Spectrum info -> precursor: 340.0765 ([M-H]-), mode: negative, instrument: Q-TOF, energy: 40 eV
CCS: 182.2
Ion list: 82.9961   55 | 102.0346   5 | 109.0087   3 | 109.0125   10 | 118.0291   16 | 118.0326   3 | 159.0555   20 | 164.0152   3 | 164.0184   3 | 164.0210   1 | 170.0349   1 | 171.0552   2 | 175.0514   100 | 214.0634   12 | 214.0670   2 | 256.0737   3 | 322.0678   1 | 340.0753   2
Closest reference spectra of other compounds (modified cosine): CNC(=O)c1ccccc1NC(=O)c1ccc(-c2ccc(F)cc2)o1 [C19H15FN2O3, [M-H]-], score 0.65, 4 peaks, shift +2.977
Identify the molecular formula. C17H15N3O3S
Q: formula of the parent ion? C17H14N3O3S-
Fragment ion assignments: 214.0634 C11H8N3O2-; 175.0514 C9H7N2O2-; 164.0184 C8H6NOS-; 159.0555 C9H7N2O-; 118.0291 C7H4NO-; 102.0346 C7H4N-; 82.9961 C4H3S-
Compound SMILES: s1cccc1-c1nc(C(=O)Nc2ccccc2C(=O)NC)c(C)o1
